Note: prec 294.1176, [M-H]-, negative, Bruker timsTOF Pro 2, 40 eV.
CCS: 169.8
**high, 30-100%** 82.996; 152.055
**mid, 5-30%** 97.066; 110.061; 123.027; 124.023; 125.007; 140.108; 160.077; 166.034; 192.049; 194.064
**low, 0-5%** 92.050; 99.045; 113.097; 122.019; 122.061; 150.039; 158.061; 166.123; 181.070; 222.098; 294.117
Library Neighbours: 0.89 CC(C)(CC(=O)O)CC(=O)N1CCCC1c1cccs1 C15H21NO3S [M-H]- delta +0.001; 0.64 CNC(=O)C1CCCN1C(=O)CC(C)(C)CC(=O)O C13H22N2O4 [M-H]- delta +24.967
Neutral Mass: 295.1242
Formula: C15H21NO3S
Rdbe: 6
Groups: carboxylic acid, amide, pyrrolidine, thiophene
Smiles: CC(C)(CC(=O)O)CC(=O)N1CCCC1c1ccsc1
